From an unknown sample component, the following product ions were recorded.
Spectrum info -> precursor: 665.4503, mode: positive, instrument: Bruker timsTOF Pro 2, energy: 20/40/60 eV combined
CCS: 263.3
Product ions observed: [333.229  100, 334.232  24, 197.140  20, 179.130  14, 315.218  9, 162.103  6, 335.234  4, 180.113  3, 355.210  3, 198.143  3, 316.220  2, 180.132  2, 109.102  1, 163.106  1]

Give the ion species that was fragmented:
[2M+H]+
Composition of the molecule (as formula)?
C18H28N4O2
Propose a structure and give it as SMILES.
Cn1cnnc1C1CC(O)C(CNC(=O)C2CCC3(CC2)CC3)C1
Can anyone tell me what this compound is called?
N-{[(1R,2R,4S)-2-hydroxy-4-(4-methyl-4H-1,2,4-triazol-3-yl)cyclopentyl]methyl}spiro[2.5]octane-6-carboxamide
